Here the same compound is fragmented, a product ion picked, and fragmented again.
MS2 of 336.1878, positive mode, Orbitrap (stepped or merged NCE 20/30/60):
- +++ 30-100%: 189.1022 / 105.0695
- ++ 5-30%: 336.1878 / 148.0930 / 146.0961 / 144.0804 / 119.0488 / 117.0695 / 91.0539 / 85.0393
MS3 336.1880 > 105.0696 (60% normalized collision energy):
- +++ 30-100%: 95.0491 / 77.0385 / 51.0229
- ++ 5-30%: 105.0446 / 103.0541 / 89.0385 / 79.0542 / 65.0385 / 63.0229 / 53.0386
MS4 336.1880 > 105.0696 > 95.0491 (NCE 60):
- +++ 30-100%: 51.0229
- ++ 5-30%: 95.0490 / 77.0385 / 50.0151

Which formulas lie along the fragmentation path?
C18H24F2N3O+ -(C10H15F2N3O)-> C8H9+
{"adduct": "[M+H]+", "formula": "C18H23F2N3O", "smiles": "O=C(NCC1Cc2ccccc2CN1)N1CCC2(CC1)CC2(F)F"}
